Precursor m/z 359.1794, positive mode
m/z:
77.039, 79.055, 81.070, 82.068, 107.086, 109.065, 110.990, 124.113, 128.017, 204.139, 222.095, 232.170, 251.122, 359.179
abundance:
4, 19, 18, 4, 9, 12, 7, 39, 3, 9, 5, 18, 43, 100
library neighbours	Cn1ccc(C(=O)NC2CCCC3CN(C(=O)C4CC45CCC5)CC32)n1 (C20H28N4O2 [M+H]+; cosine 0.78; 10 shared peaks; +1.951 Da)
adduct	[M+H]+
candidate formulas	C15H29F3N2S2 (-0.8 ppm), C18H20F2N6 (+1.0 ppm), C20H26N2O2S (+1.7 ppm), C14H31ClN2O4S (+7.9 ppm); 69 CHNOPSFCl formulas within 10 ppm
formula	C20H26N2O2S
groups	amide; piperidine; thiophene
name	N-(2-{spiro[2.3]hexane-1-carbonyl}-2-azabicyclo[3.3.1]nonan-8-yl)thiophene-3-carboxamide
smiles	O=C(NC1CCC2CCN(C(=O)C3CC34CCC4)C1C2)c1ccsc1
instrument	Bruker timsTOF Pro 2
collision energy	stepped 20/40/60 eV
ccs	190.8
